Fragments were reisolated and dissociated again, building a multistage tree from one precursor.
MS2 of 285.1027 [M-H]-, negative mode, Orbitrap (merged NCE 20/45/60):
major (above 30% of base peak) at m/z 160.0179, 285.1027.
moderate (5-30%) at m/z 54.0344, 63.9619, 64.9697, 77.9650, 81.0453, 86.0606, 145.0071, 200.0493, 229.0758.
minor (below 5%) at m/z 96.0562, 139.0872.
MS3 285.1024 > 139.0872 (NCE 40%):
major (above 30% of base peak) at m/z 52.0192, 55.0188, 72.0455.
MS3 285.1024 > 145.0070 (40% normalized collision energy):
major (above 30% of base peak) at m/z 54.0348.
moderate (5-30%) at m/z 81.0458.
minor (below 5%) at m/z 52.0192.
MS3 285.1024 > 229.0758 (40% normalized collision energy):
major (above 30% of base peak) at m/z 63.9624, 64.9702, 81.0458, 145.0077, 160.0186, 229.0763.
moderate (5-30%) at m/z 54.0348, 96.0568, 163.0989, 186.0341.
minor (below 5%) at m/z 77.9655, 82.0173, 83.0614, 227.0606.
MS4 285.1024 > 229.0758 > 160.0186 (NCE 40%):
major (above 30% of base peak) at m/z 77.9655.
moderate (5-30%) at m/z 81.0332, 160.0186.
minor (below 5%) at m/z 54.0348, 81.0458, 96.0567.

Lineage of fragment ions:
C11H17N4O3S- -(C4H6N2O2S)-> C7H11N2O-
C11H17N4O3S- -(C7H12N2O)-> C4H5N2O2S-
C11H17N4O3S- -(C3H4O)-> C8H13N4O2S- -(C4H7N)-> C4H6N3O2S-
{"formula": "C11H18N4O3S", "smiles": "CCC(=O)N1CCC(NS(=O)(=O)c2ccnn2C)C1"}
